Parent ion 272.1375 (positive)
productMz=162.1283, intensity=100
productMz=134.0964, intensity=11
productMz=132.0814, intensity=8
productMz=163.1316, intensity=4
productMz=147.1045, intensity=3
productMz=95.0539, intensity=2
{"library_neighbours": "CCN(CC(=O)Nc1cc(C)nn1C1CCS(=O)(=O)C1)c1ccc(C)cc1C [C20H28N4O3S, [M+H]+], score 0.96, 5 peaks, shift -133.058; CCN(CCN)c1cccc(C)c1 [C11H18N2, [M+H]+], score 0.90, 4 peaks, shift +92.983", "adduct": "[M+Na]+", "formula": "C13H19N3O2", "groups": "amide; imide; aniline nitrogen; urea; benzene ring", "smiles": "CCN(CC(=O)NC(N)=O)c1ccc(C)cc1C", "name": "{2-[(2,4-dimethylphenyl)(ethyl)amino]acetyl}urea", "instrument": "Bruker timsTOF Pro 2", "collision_energy": "40 eV", "ccs": "171.2"}
